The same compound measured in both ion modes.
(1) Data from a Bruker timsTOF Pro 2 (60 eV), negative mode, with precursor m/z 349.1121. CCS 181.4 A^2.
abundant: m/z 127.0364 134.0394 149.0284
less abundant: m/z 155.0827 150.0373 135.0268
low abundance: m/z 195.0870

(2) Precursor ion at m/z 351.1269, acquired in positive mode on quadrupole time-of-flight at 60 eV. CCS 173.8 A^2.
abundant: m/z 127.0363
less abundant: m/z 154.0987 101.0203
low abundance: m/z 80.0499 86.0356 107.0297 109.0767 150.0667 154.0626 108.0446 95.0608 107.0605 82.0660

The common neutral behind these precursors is 350.1194 from 349.1121 as [M-H]-, 350.1196 from 351.1269 as [M+H]+.
{"formula": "C16H16F2N4O3", "fragments": "from the [M-H]- precursor, 195.0870 C8H11N4O2-, 134.0394 C8H5FN-, 127.0364 C7H5F2-", "smiles": "Nc1nnc(C23COCC2CN(C(=O)Cc2c(F)cccc2F)C3)o1"}
